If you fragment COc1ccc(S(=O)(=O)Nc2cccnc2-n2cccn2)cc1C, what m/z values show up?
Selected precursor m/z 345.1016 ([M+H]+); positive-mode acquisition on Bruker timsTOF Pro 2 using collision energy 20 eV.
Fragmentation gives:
91.0554:3 121.0656:10 137.0606:7 149.0718:6 159.0677:5 160.0753:40 185.0275:100 223.0292:8 345.1024:27
